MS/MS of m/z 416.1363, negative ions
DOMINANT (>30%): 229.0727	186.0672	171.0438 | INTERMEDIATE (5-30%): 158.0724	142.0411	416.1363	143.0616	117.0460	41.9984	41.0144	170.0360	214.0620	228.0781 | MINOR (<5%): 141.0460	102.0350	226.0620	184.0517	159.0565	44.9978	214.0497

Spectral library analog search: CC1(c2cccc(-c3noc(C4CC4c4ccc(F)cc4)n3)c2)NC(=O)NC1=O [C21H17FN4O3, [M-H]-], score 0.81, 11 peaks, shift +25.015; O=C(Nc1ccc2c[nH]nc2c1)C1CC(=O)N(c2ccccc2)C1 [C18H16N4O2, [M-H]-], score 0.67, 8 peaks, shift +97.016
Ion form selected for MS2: [M-H]-
Anyone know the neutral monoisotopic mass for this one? 417.1437
Formula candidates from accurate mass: C22H19N5O4 (-0.3 ppm), C16H33Cl2N3OS2 (-1.5 ppm), C13H28ClN5O6S (-3.1 ppm), C13H24F5NO8 (+3.3 ppm), C25H18F3N3 (-4.1 ppm); 80 CHNOPSFCl formulas within 5 ppm
Formula: C22H19N5O4
Output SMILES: CC1(c2cccc(-c3noc(CN4CCc5ccccc5C4=O)n3)c2)NC(=O)NC1=O
Instrument: Orbitrap ID-X, MSn scans merged into one pseudo-MS2
Energy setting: NCE 20/30/40/60 merged
